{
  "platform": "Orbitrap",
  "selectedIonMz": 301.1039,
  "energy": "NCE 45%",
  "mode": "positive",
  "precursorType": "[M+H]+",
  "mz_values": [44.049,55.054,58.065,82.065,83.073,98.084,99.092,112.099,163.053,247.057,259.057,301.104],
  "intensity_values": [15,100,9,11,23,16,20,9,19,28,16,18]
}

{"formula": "C13H20N2O2S2", "name": "1-cyclobutyl-4-(thiophen-2-ylsulfonyl)-1,4-diazepane", "smiles": "O=S(=O)(c1cccs1)N1CCCN(C2CCC2)CC1"}
